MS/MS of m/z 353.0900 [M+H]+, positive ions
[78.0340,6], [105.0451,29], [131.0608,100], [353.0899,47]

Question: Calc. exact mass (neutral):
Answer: 352.0816
Question: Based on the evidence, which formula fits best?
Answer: C18H16N4S2
Question: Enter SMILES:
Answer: n1c(CSc2ncnc3sc4c(c23)CCCC4)cn2ccccc12
Question: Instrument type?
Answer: Bruker timsTOF Pro 2
Question: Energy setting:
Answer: 20/40/60 eV combined
Question: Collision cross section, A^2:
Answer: 182.0
